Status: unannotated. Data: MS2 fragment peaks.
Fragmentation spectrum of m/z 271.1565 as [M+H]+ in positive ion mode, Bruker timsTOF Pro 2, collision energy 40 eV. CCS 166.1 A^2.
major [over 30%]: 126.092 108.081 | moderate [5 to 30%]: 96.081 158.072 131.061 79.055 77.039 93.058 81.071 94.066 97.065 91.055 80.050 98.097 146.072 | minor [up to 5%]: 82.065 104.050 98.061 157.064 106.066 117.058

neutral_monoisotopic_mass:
270.1481
Parent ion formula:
C15H19N4O+
Assign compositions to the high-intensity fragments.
126.092 C7H12NO+; 108.081 C7H10N+; 96.081 C6H10N+
Label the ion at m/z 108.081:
C7H10N+
Precursor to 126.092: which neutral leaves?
C8H7N3
Peaks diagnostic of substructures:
77.039 = phenyl
Determine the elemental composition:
C15H18N4O
What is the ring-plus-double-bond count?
9
Annotated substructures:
alcohol; tertiary amine; benzene ring; pyrrolidine
Connectivity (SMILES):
OC1CN(Cc2ncnn2-c2ccccc2)CC12CC2
Proper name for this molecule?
5-[(1-phenyl-1H-1,2,4-triazol-5-yl)methyl]-5-azaspiro[2.4]heptan-7-ol
